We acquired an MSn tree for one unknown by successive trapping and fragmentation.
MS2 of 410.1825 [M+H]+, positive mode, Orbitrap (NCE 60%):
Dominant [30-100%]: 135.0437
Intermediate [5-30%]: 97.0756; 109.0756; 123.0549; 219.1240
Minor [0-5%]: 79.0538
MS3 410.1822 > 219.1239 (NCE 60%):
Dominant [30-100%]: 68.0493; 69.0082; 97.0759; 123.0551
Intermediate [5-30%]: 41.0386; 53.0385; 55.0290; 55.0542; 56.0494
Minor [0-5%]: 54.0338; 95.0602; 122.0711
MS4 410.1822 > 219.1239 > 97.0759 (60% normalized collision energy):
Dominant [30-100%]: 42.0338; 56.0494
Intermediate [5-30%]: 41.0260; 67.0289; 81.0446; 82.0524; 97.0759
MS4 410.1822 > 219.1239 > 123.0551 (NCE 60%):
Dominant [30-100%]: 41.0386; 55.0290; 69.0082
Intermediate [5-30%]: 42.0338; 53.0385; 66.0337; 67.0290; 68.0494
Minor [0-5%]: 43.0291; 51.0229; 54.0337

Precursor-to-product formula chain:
C21H24N5O4+ -(C10H9NO3)-> C11H15N4O+ -(C6H6N2O)-> C5H9N2+
C21H24N5O4+ -(C10H9NO3)-> C11H15N4O+ -(C5H8N2)-> C6H7N2O+
Question: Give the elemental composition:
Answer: C21H23N5O4
Question: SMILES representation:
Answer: Cc1cc(C)n(-c2nc(C)c(C)c(=O)n2CC(=O)NCc2ccc3c(c2)OCO3)n1
